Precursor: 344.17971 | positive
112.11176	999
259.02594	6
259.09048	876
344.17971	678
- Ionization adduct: [M+H]+
- Exact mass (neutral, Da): 343.1718
- Give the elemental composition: C19H25N3OS
- Groups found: tertiary amine; thioether; benzene ring; piperidine
- Translate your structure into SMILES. CCOc1ccc(-c2ccc(SCCN3CCCCC3)nn2)cc1
- Instrument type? Orbitrap ID-X
- Collision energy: NCE 20
